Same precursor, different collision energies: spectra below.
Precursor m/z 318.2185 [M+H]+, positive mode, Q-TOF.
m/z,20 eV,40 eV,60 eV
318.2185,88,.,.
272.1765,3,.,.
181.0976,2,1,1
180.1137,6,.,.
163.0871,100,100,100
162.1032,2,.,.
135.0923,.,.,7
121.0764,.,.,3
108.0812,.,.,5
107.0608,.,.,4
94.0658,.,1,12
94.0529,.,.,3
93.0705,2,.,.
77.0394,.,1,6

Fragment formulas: 163.0871 C9H11N2O+, 94.0658 C6H8N+
Which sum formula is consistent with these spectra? C18H27N3O2
Report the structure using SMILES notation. CCOC1CC(NC(=O)c2nc(C)n3c2CCCC3)C12CCC2
